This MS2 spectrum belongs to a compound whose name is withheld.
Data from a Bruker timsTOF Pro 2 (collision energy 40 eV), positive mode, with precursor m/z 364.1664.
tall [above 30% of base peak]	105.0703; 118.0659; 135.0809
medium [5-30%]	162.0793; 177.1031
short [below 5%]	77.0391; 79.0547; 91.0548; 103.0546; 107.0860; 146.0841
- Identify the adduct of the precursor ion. [M+H]+
- Suggest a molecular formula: C21H21N3O3
- Proper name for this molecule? 1-[(2S)-2-{3-[(2-methoxy-5-methylphenyl)methyl]-1,2,4-oxadiazol-5-yl}-2,3-dihydro-1H-indol-1-yl]ethan-1-one
- Structure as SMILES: COc1ccc(C)cc1Cc1noc(C2Cc3ccccc3N2C(C)=O)n1
